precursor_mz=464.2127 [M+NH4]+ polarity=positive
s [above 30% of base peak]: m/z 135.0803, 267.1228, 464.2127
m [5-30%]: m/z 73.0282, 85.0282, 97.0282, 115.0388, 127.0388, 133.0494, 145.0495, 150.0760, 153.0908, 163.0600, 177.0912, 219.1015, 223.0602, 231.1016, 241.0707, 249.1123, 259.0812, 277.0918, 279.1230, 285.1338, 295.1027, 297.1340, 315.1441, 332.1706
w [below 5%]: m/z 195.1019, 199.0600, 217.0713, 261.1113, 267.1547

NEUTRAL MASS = 446.1788
CANDIDATE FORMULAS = C20H30O11 (+0.1 ppm), C18H30ClF3N2O5 (-1.5 ppm), C16H30Cl2F2N6O2 (+3.0 ppm); 98 CHNOPSFCl formulas within 5 ppm
FORMULA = C20H30O11
FRAGMENTS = 267.1228 C14H19O5+, 259.0812 C11H15O7+, 135.0803 C9H11O+
CLASS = Organooxygen compounds / Carbohydrates and carbohydrate conjugates
NP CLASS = Shikimates and Phenylpropanoids / Phenylethanoids (C6-C2) / Phenylethanoids
NAME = 2-(4-methoxyphenyl)ethyl 6-O-a-L-arabinopyranosyl-b-D-glucopyranoside
SMILES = COc1ccc(CCOC2OC(COC3OCC(O)C(O)C3O)C(O)C(O)C2O)cc1
REPORTED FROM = Rhodiola rosea, Rhodiola heterodonta
INSTRUMENT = Orbitrap ID-X
COLLISION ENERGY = NCE 15%
